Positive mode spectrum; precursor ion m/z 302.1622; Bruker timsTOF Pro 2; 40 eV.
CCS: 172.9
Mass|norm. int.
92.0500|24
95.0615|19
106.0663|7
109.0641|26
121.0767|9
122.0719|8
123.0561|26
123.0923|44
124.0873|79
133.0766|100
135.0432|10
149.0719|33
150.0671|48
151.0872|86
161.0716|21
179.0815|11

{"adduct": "[M+H]+", "formula": "C15H19N5O2", "smiles": "N(C)c1ccc(NC(=O)c2cn(C)nc2C2CCOC2)cn1"}
